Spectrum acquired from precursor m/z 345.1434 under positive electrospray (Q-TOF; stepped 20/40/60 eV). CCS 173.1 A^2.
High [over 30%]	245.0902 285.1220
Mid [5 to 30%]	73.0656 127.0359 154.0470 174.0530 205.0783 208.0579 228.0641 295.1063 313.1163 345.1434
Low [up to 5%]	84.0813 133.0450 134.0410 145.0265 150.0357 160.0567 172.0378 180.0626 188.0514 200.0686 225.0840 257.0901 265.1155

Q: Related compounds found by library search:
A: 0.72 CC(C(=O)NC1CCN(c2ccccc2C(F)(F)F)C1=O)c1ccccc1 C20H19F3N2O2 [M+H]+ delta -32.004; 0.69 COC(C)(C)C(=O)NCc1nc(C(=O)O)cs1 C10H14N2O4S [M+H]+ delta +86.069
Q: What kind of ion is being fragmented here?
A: [M+H]+
Q: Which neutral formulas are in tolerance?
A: C9H22FN6O5P (-3.5 ppm), C16H19F3N2O3 (+3.9 ppm), C9H22F2N8S2 (-4.6 ppm), C14H30ClO3PS (+5.6 ppm); 71 CHNOPSFCl formulas within 10 ppm
Q: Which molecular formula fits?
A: C16H19F3N2O3
Q: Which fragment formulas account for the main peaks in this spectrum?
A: 285.1220 C14H16F3N2O+; 245.0902 C11H12F3N2O+; 73.0656 C4H9O+
Q: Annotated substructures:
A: amide, lactam, methoxy, benzene ring, trifluoromethyl
Q: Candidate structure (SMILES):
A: C(F)(F)(F)c1ccccc1N1CCC(NC(=O)C(C)(C)OC)C1=O
